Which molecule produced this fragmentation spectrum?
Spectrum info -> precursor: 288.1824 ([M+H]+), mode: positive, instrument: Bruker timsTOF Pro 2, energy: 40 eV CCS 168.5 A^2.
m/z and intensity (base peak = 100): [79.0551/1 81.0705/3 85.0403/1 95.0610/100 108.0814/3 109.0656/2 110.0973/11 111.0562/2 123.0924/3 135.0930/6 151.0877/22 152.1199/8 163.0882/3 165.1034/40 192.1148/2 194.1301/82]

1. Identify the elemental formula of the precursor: C15H22N5O+
2. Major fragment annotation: 194.1301 C10H16N3O+; 165.1034 C9H13N2O+; 151.0877 C8H11N2O+; 110.0973 C7H12N+; 95.0610 C5H7N2+
3. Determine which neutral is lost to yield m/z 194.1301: C5H6N2
4. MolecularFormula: C15H21N5O
5. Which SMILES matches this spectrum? Cc1nnc(C23CCCC2CN(Cc2n[nH]cc2C)C3)o1
